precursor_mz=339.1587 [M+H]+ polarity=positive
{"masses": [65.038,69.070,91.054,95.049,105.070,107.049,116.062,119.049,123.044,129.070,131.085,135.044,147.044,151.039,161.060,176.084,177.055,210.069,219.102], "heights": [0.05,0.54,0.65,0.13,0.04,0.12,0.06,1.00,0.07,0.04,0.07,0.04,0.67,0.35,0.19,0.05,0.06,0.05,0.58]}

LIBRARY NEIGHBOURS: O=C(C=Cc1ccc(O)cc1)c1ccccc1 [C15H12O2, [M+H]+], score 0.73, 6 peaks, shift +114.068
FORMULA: C21H22O4
PRECURSOR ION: C21H23O4+
FRAGMENTS: 219.102 C13H15O3+; 147.044 C9H7O2+; 119.049 C8H7O+; 91.054 C7H7+; 69.070 C5H9+
GROUPS: ketone; phenol; methoxy; benzene ring; prenyl
SMILES: c1cc(C2CC(=O)c3cc(CC=C(C)C)c(OC)cc3O2)ccc1O
NAME: Bavachinin
MAIN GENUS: Cullen
INSTRUMENT: Orbitrap ID-X
COLLISION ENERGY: 60% (normalized)
